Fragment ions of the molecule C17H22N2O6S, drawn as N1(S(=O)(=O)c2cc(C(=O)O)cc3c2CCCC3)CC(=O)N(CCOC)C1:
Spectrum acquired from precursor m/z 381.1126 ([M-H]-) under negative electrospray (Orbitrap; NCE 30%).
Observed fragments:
143.0819 / 100 [C6H11N2O2-]
175.0757 / 4 [C11H11O2-]
195.0477 / 9 [C10H11O2S-]
207.0437 / 77 [C6H11N2O4S-]
239.0375 / 18 [C11H11O4S-]
381.1120 / 3 [C17H21N2O6S-]
